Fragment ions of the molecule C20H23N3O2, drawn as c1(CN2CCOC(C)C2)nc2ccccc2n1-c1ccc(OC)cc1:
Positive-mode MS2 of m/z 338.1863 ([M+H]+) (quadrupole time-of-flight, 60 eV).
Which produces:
big peaks [30-100%]	206.0844 [C14H10N2+] 193.0770 [C13H9N2+] 205.0769 [C14H9N2+]
mid-size peaks [5-30%]	114.0920 [C6H12NO+] 194.0843 [C13H10N2+] 222.0796 [C14H10N2O+] 221.0721 [C14H9N2O+] 84.0816 [C5H10N+] 168.0693 [C11H8N2+]
small peaks [0-5%]	182.0845 [C12H10N2+] 96.0815 [C6H10N+] 99.0685 [C5H9NO+] 129.0455 [C8H5N2+]
